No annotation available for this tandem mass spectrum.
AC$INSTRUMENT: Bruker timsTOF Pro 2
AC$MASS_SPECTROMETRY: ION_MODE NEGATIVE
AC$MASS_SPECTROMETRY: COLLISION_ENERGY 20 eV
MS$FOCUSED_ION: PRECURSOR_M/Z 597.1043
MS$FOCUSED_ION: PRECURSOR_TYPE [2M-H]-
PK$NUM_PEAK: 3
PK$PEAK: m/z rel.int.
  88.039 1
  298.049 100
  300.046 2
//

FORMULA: C13H14ClNO5
SMILES: CN(CC(=O)O)C(=O)Cc1cc(Cl)c2c(c1)OCCO2
NAME: 2-[2-(8-chloro-2,3-dihydro-1,4-benzodioxin-6-yl)-N-methylacetamido]acetic acid
